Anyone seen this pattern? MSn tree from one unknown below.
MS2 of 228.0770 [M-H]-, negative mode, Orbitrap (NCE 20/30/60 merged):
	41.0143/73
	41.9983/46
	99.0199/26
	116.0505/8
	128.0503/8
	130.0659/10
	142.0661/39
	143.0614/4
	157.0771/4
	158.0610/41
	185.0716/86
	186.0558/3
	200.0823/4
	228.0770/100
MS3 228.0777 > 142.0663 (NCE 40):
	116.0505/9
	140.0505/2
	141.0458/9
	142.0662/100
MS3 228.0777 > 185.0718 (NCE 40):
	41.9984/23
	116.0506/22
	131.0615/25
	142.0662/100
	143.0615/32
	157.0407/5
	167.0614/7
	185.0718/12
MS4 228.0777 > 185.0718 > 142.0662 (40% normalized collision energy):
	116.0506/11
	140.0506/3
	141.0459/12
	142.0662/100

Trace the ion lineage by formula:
C12H10N3O2- -(C2H2N2O2)-> C10H8N-
C12H10N3O2- -(CHNO)-> C11H9N2O- -(CHNO)-> C10H8N-
Composition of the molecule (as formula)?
C12H11N3O2
What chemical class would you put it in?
Indoles and derivatives / Indoles
Which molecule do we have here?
(5R)-2-imino-5-(1H-indol-3-ylmethyl)-5H-1,3-oxazol-4-ol
Structure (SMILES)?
NC1=NC(=O)C(Cc2c[nH]c3ccccc23)O1
